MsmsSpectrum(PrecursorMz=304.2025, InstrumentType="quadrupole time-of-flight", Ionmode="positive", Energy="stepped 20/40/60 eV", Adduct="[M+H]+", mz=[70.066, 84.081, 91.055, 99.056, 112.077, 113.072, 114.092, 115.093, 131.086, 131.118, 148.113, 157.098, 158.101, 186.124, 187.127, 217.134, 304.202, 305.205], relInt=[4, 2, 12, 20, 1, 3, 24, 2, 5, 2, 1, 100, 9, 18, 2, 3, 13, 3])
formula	C17H25N3O2
smiles	C(=O)(NCCN1CCOCC1)N1CC(C)C1c1ccccc1
